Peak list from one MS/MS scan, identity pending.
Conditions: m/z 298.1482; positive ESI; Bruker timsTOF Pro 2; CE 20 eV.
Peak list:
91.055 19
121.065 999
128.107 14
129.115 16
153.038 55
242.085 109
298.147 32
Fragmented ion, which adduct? [M+H]+. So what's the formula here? C15H23NO3S. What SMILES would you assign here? COc1cccc(CS(=O)C(C)C(=O)NC(C)(C)C)c1.
